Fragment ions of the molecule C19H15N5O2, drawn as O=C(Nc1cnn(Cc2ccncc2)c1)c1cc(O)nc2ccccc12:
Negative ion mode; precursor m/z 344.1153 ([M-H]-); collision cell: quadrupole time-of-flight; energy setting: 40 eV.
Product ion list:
{144.0465, 100} (C9H6NO-); {108.0204, 48} (C4H2N3O-); {116.0505, 23} (C8H6N-); {252.0650, 22} (C13H8N4O2-); {107.0127, 12}; {117.0456, 5}; {143.0370, 3}; {172.0494, 2}
Collision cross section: 189.9
